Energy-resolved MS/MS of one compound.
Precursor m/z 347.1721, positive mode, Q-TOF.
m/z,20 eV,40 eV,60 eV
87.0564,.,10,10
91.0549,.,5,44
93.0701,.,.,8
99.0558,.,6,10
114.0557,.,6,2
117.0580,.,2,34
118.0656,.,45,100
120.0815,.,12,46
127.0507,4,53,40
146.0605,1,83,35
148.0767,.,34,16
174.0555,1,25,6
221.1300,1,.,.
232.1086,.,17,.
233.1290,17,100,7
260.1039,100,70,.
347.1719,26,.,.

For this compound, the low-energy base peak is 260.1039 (C13H14N3O3+) and the high-energy base peak is 118.0656 (C8H8N+).
Adduct: [M+H]+
Fragments: 260.1039 C13H14N3O3+, 233.1290 C13H17N2O2+, 232.1086 C12H14N3O2+, 174.0555 C10H8NO2+, 148.0767 C9H10NO+, 146.0605 C9H8NO+, 127.0507 C5H7N2O2+, 120.0815 C8H10N+
Formula: C17H22N4O4
Smiles: Cc1ccc(C(=O)N2CCOCC2)cc1NCC(=O)N1CCNC1=O
